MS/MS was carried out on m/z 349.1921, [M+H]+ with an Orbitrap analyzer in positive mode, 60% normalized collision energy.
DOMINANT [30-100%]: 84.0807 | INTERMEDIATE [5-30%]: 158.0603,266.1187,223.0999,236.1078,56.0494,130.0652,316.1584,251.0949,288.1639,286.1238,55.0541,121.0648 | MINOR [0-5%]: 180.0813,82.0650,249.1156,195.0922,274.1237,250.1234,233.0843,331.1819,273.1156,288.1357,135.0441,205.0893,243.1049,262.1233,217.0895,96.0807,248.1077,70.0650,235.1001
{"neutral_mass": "348.1838", "diagnostic_ions": "84.0807 = tetrahydropyridinium (piperidine type)", "formula": "C22H24N2O2", "groups": "alcohol; methoxy; secondary amine; benzene ring; pyridine; piperidine", "smiles": "COc1ccc(-c2cc(C(O)C3CCCCN3)c3ccccc3n2)cc1"}
